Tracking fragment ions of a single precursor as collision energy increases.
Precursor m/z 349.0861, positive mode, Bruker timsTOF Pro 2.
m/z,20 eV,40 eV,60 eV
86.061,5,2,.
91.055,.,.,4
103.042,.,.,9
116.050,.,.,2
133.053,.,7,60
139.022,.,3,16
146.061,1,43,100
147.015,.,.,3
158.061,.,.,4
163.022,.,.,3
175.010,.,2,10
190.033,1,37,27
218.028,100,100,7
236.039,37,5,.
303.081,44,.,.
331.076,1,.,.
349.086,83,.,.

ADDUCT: [M+H]+
FRAGMENTS: 303.081 C15H15N2O3S+, 218.028 C11H8NO2S+, 190.033 C10H8NOS+, 175.010 C9H5NOS+
FORMULA: C16H16N2O5S
SMILES: COc1ccc(-c2nc(C(=O)N3CCOCC3C(=O)O)cs2)cc1
